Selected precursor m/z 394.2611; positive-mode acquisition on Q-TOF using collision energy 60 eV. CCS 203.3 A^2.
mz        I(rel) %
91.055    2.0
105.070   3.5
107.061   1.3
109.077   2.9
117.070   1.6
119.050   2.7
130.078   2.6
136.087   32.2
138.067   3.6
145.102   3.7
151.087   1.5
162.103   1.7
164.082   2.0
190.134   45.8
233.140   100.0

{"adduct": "[M+H]+", "neutral_mass": "393.2529", "formula": "C23H31N5O", "diagnostic_ions": "91.055 = benzyl/tropylium", "smiles": "c1(N2CCC(NC(=O)N3CCCC3c3ccccc3C)CC2)cc(C)nc(C)n1"}
